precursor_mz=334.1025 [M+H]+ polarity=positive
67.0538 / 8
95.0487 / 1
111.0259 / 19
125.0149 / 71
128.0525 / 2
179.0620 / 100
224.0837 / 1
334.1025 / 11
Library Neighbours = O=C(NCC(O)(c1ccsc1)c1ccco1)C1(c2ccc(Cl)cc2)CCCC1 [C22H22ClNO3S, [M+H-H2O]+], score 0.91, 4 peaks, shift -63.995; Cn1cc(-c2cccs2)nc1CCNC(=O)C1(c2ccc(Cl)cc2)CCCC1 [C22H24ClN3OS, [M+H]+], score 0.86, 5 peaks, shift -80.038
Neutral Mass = 333.0954
Formula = C18H20ClNOS
Fragments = 179.0620 C11H12Cl+; 125.0149 C7H6Cl+; 111.0259 C6H7S+; 67.0538 C5H7+
Smiles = N(CCc1ccsc1)C(=O)C1(c2ccc(Cl)cc2)CCCC1
Instrument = Orbitrap ID-X
Collision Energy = NCE 20/30/60 merged
